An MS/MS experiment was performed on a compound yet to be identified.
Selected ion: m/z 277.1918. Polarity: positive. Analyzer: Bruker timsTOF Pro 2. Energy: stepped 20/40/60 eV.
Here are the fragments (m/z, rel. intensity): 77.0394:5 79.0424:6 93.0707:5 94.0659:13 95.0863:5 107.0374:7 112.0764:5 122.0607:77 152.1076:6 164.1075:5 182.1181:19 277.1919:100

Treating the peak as [M+H]+ leaves a neutral of 277.1918 - 1.0073 = 276.1845 Da.
Against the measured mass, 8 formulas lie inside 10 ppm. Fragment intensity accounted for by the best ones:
C16H24N2O2 +2.7 ppm, 100%
C11H25ClN6 +5.8 ppm, 74%
C9H21FN8O +8.3 ppm, 34%
A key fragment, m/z 112.0764, matches C6H10NO+ derived from C16H24N2O2 and has no counterpart in C11H25ClN6.
Formula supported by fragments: C16H24N2O2, +2.7 ppm, RDBE 6.
Observed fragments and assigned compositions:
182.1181 C10H16NO2+, loss of C6H9N
152.1076 C9H14NO+, loss of C7H11NO
122.0607 C7H8NO+, loss of C9H17NO
107.0374 C6H5NO+, loss of C10H20NO
94.0659 C6H8N+, loss of C10H17NO2
We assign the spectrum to 2-(2-ethyl-1H-pyrrole-3-carbonyl)-1-methyl-8-oxa-2-azaspiro[4.5]decane, formula C16H24N2O2, SMILES CCc1[nH]ccc1C(=O)N1CCC2(CCOCC2)C1C.
